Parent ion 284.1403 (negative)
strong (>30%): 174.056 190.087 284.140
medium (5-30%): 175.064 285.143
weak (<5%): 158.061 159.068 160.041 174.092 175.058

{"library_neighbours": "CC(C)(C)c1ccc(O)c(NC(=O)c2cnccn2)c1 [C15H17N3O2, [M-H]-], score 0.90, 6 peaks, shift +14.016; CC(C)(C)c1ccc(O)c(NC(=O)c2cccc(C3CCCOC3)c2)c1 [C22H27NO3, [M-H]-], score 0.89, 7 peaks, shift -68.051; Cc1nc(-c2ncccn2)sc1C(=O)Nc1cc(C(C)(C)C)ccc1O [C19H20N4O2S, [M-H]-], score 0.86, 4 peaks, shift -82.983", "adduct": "[M-H]-", "neutral_mass": "285.1477", "formula": "C16H19N3O2", "fragments": "190.087 C11H12NO2-; 175.064 C10H9NO2-; 174.056 C10H8NO2-", "groups": "amide; phenol; benzene ring", "name": "N-(5-tert-butyl-2-hydroxyphenyl)-5-methylpyrazine-2-carboxamide", "smiles": "Cc1cnc(C(=O)Nc2cc(C(C)(C)C)ccc2O)cn1", "instrument": "Bruker timsTOF Pro 2", "collision_energy": "stepped 20/40/60 eV", "ccs": "248.5"}
